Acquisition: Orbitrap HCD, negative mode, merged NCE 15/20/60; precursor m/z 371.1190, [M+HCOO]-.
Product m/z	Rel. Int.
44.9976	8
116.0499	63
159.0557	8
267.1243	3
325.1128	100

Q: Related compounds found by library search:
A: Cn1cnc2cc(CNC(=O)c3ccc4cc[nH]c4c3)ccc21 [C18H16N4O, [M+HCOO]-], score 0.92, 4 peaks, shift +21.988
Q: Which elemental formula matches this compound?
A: C17H18N4OS
Q: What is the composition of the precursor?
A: C18H19N4O3S-
Q: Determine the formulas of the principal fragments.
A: 325.1128 C17H17N4OS-; 116.0499 C8H6N-
Q: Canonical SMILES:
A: C1(NC(=O)c2ccc3cc[nH]c3c2)CCN(c2nccs2)CC1
